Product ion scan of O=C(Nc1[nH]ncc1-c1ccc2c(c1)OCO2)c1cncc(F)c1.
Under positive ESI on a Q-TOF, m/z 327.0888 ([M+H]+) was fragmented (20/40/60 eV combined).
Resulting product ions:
data = {
    327.090: 100,
    96.025: 40,
    124.020: 29,
    214.062: 25,
    129.046: 7,
    76.019: 6,
    157.040: 5,
    114.035: 4,
    186.057: 4,
    203.069: 3,
    98.040: 3,
    123.036: 3
}
CCS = 181.5
